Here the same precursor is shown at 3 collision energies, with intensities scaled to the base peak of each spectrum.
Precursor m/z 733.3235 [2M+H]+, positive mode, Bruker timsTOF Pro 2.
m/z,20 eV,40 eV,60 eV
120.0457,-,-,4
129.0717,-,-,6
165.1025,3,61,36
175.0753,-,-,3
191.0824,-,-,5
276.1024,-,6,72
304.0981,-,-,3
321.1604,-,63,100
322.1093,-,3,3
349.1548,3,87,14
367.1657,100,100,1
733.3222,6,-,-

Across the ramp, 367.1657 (C21H23N2O4+) is the base peak at the low end and 321.1604 (C20H21N2O2+) at the high end.
Q: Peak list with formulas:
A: 367.1657 C21H23N2O4+, 349.1548 C21H21N2O3+, 321.1604 C20H21N2O2+, 276.1024 C18H14NO2+, 165.1025 C9H13N2O+
Q: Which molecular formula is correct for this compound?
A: C21H22N2O4
Q: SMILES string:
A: C(=O)(c1cccc(NC(=O)CC2(C(=O)O)Cc3ccccc3C2)c1)N(C)C
